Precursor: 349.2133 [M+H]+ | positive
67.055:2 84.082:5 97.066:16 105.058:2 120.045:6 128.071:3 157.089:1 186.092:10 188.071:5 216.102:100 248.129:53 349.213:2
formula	C19H28N2O4
smiles	C1(CNc2ccc(C(=O)N3CCC(O)CC3)cc2)(OC)CCOCC1
instrument	Bruker timsTOF Pro 2
collision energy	40 eV
ccs	195.8
